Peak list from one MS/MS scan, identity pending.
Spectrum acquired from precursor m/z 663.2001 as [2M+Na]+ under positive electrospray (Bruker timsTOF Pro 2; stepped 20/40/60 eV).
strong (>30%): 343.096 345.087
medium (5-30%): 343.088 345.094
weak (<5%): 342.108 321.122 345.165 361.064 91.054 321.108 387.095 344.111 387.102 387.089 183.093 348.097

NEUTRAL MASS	320.1040
PRECURSOR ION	C30H34Cl2N8NaO4+
FORMULA	C15H17ClN4O2
RDBE	9
GROUPS	amide; benzene ring; aryl chloride
SMILES	CCn1nncc1C(=O)NC1CCCOc2c(Cl)cccc21
NAME	N-(9-chloro-2,3,4,5-tetrahydro-1-benzoxepin-5-yl)-1-ethyl-1H-1,2,3-triazole-5-carboxamide
